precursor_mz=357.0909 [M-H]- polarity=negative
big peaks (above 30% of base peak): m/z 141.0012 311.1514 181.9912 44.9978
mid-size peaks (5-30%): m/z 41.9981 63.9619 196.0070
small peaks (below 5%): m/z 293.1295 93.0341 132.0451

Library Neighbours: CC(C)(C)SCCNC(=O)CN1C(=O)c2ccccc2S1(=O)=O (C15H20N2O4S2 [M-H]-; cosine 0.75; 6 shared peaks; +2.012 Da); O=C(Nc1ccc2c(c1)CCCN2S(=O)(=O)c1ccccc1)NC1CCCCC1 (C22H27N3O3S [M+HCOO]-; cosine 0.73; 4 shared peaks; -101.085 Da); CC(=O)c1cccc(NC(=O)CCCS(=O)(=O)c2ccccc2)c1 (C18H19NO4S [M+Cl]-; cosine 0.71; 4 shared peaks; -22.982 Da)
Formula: C18H18N2O4S
Fragments: 181.9912 C7H4NO3S-; 141.0012 C6H5O2S-; 41.9981 CNO-
Smiles: CC(Cc1ccccc1)NC(=O)CN1C(=O)c2ccccc2S1(=O)=O
Instrument: Orbitrap ID-X
Collision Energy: stepped or merged NCE 15/20/60
